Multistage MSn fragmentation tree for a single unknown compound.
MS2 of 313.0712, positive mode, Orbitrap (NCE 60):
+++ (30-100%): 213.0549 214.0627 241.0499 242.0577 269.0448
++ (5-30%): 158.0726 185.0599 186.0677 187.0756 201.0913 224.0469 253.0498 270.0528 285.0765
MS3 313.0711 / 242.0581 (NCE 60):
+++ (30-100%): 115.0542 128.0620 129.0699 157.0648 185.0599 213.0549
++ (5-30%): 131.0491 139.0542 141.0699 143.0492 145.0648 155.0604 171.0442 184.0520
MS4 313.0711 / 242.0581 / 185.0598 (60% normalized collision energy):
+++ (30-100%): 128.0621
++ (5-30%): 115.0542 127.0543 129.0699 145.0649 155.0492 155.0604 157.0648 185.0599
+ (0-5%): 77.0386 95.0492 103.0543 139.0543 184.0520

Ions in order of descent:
C17H13O6+, minus C3H3O2 gives C14H10O4+, minus C2HO2 gives C12H9O2+
{"adduct": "[M+H]+", "formula": "C17H12O6", "class": "Coumarins and derivatives / Furanocoumarins", "smiles": "COc1cc2c(c3oc(=O)c4c(c13)CCC4=O)C1C=COC1O2", "name": "AFLATOXIN B1"}
